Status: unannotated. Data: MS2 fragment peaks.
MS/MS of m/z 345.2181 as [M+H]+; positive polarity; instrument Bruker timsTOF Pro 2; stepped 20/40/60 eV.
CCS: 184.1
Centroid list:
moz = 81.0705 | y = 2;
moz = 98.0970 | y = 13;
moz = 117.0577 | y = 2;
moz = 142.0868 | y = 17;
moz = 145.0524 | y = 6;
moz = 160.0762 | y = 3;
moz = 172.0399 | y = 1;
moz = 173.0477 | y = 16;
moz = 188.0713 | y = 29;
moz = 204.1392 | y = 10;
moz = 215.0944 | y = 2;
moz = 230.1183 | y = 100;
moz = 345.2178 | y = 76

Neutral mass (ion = [M+H]+): 345.2181 - 1.0073 = 344.2108 Da.
The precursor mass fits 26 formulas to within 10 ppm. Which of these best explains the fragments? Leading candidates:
C11H30FN6O3P +2.1 ppm, 61%
C20H28N2O3 +2.4 ppm, 99%
C10H26F2N8O3 +3.6 ppm, 76%
C15H29ClN6O +4.9 ppm, 71%
C13H25FN8O2 +6.9 ppm, 82%
C20H28N2O3 was retained as the molecular formula: +2.4 ppm, RDBE 8, best fragment agreement.
Fragment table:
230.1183 C14H16NO2+, loss of C6H13NO
204.1392 C13H18NO+, loss of C7H11NO2
188.0713 C11H10NO2+, loss of C9H19NO
160.0762 C10H10NO+, loss of C10H19NO2
142.0868 C7H12NO2+, loss of C13H17NO
98.0970 C6H12N+, loss of C14H17NO3
Verdict: CCCn1c(C)c(C(=O)N2CCC(C)C(O)C2)c2cc(OC)ccc21 (formula C20H28N2O3).
